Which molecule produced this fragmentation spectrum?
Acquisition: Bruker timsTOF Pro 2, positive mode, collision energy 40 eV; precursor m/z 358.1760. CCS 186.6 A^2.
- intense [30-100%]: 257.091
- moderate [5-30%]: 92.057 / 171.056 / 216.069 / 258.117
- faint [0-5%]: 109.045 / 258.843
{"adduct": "[M+H]+", "formula": "C19H23N3O4", "smiles": "CC1CN(C(=O)c2cn(C)nc2-c2ccc3c(c2)OCCCO3)CCO1"}
